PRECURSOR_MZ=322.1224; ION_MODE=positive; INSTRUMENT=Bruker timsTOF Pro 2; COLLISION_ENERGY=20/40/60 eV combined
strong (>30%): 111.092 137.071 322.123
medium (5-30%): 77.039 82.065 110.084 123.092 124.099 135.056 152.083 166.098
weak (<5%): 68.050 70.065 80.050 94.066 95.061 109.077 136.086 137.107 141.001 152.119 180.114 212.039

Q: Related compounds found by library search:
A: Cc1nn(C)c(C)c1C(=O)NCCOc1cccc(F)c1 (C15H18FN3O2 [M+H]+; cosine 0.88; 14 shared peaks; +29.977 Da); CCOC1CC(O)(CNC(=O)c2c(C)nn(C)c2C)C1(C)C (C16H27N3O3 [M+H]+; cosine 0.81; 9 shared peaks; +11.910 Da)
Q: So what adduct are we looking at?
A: [M+H]+
Q: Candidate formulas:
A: C15H19N3O3S (+1.3 ppm), C12H17F6NO2 (-3.8 ppm), C10H19F4N3O2S (+5.3 ppm), C13H18F3N3OS (+8.9 ppm); 50 CHNOPSFCl formulas within 10 ppm
Q: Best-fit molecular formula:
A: C15H19N3O3S
Q: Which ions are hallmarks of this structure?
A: 77.039 = phenyl
Q: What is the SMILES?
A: Cc1nn(C)c(C)c1C(=O)NCCS(=O)(=O)c1ccccc1
